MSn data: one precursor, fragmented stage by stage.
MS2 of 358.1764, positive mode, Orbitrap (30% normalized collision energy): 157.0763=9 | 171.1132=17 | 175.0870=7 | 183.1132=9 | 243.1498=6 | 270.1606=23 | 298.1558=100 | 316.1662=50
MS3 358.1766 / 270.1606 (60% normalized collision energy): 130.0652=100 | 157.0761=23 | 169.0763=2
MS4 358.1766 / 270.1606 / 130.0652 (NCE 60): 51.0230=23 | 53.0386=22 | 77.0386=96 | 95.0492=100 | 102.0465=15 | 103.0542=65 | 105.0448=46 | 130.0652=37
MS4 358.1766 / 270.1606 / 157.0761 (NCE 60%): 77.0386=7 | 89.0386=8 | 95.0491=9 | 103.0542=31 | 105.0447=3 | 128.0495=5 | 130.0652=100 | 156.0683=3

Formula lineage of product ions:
C19H24N3O4+, minus C3H4O3 gives C16H20N3O+, minus C7H12N2O gives C9H8N+
C19H24N3O4+, minus C3H4O3 gives C16H20N3O+, minus C6H11NO gives C10H9N2+
Which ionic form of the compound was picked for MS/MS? [M+H]+
What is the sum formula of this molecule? C19H23N3O4
Propose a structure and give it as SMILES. CC(=O)N1c2ccccc2C2(O)CC3C(=O)NC(CC(C)C)C(=O)N3C12
Chemical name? Protubonine A
